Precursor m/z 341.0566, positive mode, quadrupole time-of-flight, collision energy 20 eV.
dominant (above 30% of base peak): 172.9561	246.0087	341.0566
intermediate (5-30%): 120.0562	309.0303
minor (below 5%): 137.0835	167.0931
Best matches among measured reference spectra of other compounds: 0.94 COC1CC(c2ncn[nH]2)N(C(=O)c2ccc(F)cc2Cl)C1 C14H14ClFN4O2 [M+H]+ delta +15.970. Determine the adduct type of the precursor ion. [M+H]+. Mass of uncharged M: 340.0494. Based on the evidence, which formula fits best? C14H14Cl2N4O2. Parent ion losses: CH4O (methanol) to 309.0303. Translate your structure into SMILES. COC1CC(c2ncn[nH]2)N(C(=O)c2cccc(Cl)c2Cl)C1. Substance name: 5-[(2S,4R)-1-(2,3-dichlorobenzoyl)-4-methoxypyrrolidin-2-yl]-1H-1,2,4-triazole.
